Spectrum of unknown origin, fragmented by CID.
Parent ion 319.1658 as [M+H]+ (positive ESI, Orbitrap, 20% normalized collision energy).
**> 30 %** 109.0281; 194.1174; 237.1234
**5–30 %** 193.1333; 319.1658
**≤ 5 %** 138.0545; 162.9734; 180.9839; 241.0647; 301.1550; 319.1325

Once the [M+H]+ adduct is accounted for, M = 319.1658 - 1.0073 = 318.1585 Da.
The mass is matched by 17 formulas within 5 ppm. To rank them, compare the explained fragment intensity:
C17H22N2O4 +1.8 ppm, 97%
C12H23ClN6O2 +4.5 ppm, 97%
C10H22N8O2S -0.4 ppm, 94%
Tie-break: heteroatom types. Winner C17H22N2O4 (+1.8 ppm, RDBE 8); runner-up C12H23ClN6O2 needs more element kinds.
Fragment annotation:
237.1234 C12H17N2O3+, loss of C5H6O
194.1174 C11H16NO2+, loss of C6H7NO2
193.1333 C11H17N2O+, loss of C6H6O3
109.0281 C6H5O2+, loss of C11H18N2O2
The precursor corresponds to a C17H22N2O4 species with structure Cc1ccc(C(=O)NCC(C)(C)CNC(=O)c2ccc(C)o2)o1.
